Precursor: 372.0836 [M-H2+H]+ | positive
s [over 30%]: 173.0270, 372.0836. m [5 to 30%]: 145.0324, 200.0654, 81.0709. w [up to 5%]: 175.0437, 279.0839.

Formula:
C17H21ClFNO3S
Sum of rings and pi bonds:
7
Structure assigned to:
3-[2-(8-chloro-6-fluoro-5-methyl-1,2,3,4-tetrahydroquinolin-1-yl)-2-oxoethyl]-1lambda6-thiane-1,1-dione
Candidate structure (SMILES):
O=C(CC1CCCS(=O)(=O)C1)N1CCCc2c(C)c(F)cc(Cl)c21
Instrument:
Bruker timsTOF Pro 2
Collision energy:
20 eV
Collision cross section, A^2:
179.9
